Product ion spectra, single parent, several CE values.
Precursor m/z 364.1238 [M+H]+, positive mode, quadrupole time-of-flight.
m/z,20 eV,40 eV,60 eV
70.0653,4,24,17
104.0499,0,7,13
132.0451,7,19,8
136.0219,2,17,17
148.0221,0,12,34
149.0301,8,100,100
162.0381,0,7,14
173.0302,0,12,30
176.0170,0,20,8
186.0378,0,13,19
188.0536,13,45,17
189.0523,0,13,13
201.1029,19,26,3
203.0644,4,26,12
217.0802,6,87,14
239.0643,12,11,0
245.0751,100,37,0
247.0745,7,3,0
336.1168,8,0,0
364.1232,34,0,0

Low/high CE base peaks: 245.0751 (C13H13N2OS+) / 149.0301 (C8H7NS+).
Which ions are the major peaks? 245.0751 C13H13N2OS+, 217.0802 C12H13N2S+, 203.0644 C11H11N2S+, 188.0536 C11H10NS+, 186.0378 C11H8NS+, 173.0302 C10H7NS+, 162.0381 C9H8NS+, 149.0301 C8H7NS+
Write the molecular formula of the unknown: C19H17N5OS
Name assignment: 1-[2-(1,3-benzothiazol-2-yl)pyrrolidin-1-yl]-2-(1H-1,2,3-benzotriazol-1-yl)ethan-1-one
What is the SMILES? O=C(Cn1nnc2ccccc21)N1CCCC1c1nc2ccccc2s1
